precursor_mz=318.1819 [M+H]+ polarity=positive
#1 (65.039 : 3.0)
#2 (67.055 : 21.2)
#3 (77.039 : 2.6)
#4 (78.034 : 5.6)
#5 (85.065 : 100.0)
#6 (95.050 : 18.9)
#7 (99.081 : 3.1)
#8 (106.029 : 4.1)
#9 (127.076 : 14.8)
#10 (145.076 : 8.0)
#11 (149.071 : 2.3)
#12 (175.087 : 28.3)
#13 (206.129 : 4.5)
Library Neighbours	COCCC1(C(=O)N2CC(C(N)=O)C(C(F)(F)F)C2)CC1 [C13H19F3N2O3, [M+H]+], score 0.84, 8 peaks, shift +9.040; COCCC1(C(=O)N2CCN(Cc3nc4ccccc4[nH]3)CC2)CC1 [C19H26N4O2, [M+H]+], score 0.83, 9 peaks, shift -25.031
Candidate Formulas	C9H25ClFN7O2 (+1.2 ppm), C17H23N3O3 (+2.2 ppm), C14H27ClF3NO (+4.1 ppm), C11H25F2N3O5 (-5.1 ppm), C14H27N3O3S (-8.5 ppm); 22 CHNOPSFCl formulas within 10 ppm
Formula	C17H23N3O3
Fragments	175.087 C10H11N2O+, 145.076 C9H9N2+, 127.076 C7H11O2+, 106.029 C6H4NO+, 95.050 C6H7O+, 85.065 C5H9O+, 78.034 C5H4N+, 67.055 C5H7+
Smiles	C1CN(C(=O)C2(CCOC)CC2)CCN1C(=O)c1ccccn1
Instrument	Bruker timsTOF Pro 2
Collision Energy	40 eV
Ccs	169.4
